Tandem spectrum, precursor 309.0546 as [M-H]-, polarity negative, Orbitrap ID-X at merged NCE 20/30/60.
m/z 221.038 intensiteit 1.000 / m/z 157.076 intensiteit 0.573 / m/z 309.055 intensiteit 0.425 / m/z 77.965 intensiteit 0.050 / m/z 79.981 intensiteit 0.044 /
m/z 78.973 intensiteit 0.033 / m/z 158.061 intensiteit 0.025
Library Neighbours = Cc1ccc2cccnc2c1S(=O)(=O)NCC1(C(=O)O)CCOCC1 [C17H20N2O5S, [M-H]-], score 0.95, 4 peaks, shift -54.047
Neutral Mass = 310.0623
Formula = C13H14N2O5S
Fragments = 221.038 C10H9N2O2S-, 79.981 H2NO2S-, 77.965 NO2S-
Groups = carboxylic acid, alcohol, sulfonamide, benzene ring, pyridine
Smiles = Cc1ccc(S(=O)(=O)NCC(O)C(=O)O)c2cccnc12
Name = (2S)-2-hydroxy-3-(8-methylquinoline-5-sulfonamido)propanoic acid
